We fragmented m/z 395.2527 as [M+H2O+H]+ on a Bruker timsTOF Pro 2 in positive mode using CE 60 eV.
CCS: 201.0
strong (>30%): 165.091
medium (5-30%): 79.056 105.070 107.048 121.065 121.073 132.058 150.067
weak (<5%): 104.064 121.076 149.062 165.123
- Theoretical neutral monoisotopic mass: 376.2362
- Candidate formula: C21H32N2O4
- Write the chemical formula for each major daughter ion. 165.091 C10H13O2+, 121.065 C8H9O+, 79.056 C6H7+
- Which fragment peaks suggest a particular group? 121.065 = methoxybenzyl, 107.048 = hydroxybenzyl
- List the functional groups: amide, methoxy, tertiary amine, benzene ring, piperidine, morpholine
- Assigned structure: COc1ccc(CCC(=O)N2CCC(CN3CCOCC3)CC2)cc1OC
